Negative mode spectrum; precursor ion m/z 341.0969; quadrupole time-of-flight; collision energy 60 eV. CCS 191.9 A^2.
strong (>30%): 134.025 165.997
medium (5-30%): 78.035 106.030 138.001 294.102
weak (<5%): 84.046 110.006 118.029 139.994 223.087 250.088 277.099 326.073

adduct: [M-H]-
formula: C18H18N2O3S
groups: amide; lactam; benzene ring
smiles: CS(=O)c1ccc(NC(=O)c2cccc(N3CCCC3=O)c2)cc1
name: N-(4-methanesulfinylphenyl)-3-(2-oxopyrrolidin-1-yl)benzamide
